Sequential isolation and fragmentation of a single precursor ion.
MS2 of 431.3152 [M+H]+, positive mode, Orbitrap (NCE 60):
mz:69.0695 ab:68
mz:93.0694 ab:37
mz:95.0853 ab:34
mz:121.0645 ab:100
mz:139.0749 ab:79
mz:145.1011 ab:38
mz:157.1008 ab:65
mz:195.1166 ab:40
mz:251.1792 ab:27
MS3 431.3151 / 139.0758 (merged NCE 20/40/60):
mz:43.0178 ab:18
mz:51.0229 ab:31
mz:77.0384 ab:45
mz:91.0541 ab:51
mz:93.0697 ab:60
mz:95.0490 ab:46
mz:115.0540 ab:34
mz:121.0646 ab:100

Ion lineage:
C27H43O4+, minus C19H32O2 gives C8H11O2+
- Composition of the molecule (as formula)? C27H42O4
- Deduced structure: CC1CCC2(OC1)OC1CC3C4CC=C5CC(O)CC(O)C5(C)C4CCC3(C)C1C2C
- Title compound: (25RS)-Ruscogenin
